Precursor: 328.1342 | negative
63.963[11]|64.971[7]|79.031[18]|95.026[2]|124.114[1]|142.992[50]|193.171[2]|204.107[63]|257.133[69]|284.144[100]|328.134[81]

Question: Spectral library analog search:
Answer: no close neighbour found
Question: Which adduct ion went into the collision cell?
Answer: [M-H]-
Question: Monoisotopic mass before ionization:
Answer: 329.1409
Question: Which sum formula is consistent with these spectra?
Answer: C14H23N3O4S
Question: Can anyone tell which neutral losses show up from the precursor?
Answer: CO2 (carbon dioxide) to 284.144
Question: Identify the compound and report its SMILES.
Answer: CC1(C)CCC(C)(C)N(S(=O)(=O)c2cnn(CC(=O)O)c2)C1
Question: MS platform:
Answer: Bruker timsTOF Pro 2
Question: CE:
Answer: stepped 20/40/60 eV
Question: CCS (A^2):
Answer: 176.2
